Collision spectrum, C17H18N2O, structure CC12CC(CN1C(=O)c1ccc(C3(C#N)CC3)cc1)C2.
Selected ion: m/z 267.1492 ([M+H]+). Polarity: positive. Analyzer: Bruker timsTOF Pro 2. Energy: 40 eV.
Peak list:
77.0390 | 3 "C6H5+";
79.0545 | 17 "C6H7+";
81.0702 | 28 "C6H9+";
89.0394 | 2 "C7H5+";
115.0544 | 98 "C9H7+";
117.0697 | 6 "C9H9+";
140.0502 | 11 "C10H6N+";
141.0576 | 22 "C10H7N+";
142.0655 | 46 "C10H8N+";
169.0767 | 5 "C11H9N2+";
170.0606 | 100 "C11H8NO+"
CCS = 169.7
